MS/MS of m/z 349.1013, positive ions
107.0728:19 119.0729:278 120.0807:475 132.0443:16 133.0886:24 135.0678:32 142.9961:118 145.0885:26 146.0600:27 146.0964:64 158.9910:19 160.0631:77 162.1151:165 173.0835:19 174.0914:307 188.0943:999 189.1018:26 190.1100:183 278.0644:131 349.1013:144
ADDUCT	[M+H]+
FORMULA	C17H17FN2O3S
FRAGMENTS	190.1100 C11H14N2O+, 188.0943 C11H12N2O+, 174.0914 C11H12NO+, 162.1151 C10H14N2+, 160.0631 C9H8N2O+, 142.9961 C6H4FOS+, 120.0807 C8H10N+, 119.0729 C8H9N+
RDBE	10
SMILES	Cc1ccc(N2CCC(NS(=O)(=O)c3cccc(F)c3)C2=O)cc1
NAME	3-FLUORO-N-[1-(4-METHYLPHENYL)-2-OXOPYRROLIDIN-3-YL]BENZENE-1-SULFONAMIDE
INSTRUMENT	Orbitrap ID-X
COLLISION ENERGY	NCE 30
